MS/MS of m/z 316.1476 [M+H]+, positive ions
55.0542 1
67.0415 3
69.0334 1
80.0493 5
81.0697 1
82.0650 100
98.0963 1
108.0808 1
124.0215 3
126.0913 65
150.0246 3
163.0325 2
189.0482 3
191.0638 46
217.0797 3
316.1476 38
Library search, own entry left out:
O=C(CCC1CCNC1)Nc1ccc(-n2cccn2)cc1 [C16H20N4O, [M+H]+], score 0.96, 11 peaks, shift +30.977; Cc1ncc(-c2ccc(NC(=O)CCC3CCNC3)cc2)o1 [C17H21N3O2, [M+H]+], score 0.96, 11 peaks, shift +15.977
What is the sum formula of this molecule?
C17H21N3OS
Detected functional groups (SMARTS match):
amide; secondary amine; benzene ring; pyrrolidine; thiazole
Candidate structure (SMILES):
O=C(CCC1CCNC1)Nc1ccc2nc(C3CC3)sc2c1
MS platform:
Orbitrap ID-X
Collision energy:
stepped or merged NCE 20/30/60
